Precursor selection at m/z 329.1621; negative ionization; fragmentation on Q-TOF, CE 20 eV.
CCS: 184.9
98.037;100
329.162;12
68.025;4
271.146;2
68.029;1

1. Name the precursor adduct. [M-H]-
2. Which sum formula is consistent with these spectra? C17H22N4O3
3. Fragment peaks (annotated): 98.037 C3H4N3O-; 68.025 C2H2N3-
4. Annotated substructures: amide, alcohol, methoxy, benzene ring
5. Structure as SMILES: COc1ccc(C(=O)NC2CCCCC2n2cc(CO)nn2)cc1
